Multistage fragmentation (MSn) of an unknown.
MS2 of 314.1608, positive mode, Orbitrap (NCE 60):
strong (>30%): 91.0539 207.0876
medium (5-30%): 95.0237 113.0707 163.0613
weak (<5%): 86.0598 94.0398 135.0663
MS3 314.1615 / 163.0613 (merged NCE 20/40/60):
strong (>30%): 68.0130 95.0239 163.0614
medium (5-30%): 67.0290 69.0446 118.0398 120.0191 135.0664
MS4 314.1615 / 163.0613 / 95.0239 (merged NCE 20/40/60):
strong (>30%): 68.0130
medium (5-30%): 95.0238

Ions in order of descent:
C16H20N5O2+, minus C9H13NO gives C7H7N4O+
How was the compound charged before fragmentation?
[M+H]+
Deduce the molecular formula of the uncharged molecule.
C16H19N5O2
Record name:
4-AMINO-N-BENZYL-2-(MORPHOLIN-4-YL)PYRIMIDINE-5-CARBOXAMIDE
Any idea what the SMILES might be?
Nc1nc(N2CCOCC2)ncc1C(=O)NCc1ccccc1
